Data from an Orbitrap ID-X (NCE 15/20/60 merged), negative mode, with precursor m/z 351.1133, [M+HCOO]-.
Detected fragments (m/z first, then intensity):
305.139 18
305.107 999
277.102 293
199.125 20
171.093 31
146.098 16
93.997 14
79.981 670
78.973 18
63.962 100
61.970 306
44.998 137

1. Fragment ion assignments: 305.107 C14H17N4O2S-, 79.981 H2NO2S-, 61.970 NOS-
2. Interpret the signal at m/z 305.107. C14H17N4O2S-
3. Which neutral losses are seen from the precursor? CH2O2 (formic acid from the adduct) to 305.107
4. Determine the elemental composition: C14H18N4O2S
5. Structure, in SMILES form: n1nc(CCS(N)(=O)=O)cn1-c1cccc2c1CCCC2
